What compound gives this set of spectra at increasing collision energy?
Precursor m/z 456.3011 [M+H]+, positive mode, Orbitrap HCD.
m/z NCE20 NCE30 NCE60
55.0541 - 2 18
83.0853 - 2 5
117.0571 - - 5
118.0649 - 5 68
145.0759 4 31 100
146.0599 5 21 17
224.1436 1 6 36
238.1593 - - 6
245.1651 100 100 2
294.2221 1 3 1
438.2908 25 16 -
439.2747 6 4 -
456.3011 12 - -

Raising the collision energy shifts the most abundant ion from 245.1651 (C15H21N2O+) to 145.0759 (C9H9N2+).
FRAGMENTS: 438.2908 C30H36N3+, 245.1651 C15H21N2O+, 224.1436 C16H18N+, 146.0599 C9H8NO+, 145.0759 C9H9N2+, 118.0649 C8H8N+, 55.0541 C4H7+
FORMULA: C30H37N3O
SMILES: CCCc1ccc(-c2ccc(N(CC(N)C(C)CC)C(=O)C3CC3c3ccccn3)cc2)cc1
NAME: (1R,2R)-2-PCCA
